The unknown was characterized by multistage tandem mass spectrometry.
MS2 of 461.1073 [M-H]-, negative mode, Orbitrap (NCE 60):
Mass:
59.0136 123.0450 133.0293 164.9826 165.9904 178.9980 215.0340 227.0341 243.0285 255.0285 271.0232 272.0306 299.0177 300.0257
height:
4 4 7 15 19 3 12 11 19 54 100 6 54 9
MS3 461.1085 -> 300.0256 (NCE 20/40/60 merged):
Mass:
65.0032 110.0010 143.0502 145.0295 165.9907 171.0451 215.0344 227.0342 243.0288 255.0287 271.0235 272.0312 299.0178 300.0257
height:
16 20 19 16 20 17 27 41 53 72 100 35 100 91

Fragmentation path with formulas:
C22H21O11- -(C7H13O4)-> C15H8O7-
Formula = C22H22O11
Class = Phenylpropanoids and polyketides > Flavonoids > Flavonoid glycosides
Smiles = COc1cc(O)c2c(=O)c(OC3OC(C)C(O)C(O)C3O)c(-c3ccc(O)cc3)oc2c1O
